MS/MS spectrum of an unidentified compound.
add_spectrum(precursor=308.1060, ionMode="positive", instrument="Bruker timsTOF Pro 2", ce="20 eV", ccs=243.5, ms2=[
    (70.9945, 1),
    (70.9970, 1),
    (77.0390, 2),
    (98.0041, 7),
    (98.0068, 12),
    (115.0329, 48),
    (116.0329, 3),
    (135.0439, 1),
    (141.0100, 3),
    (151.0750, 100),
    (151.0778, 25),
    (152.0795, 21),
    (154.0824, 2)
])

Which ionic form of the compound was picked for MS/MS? [M+H]+. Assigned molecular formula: C14H17N3O3S. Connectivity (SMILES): C(NC(=O)NCc1ccc(OC)c(OC)c1)c1cscn1.
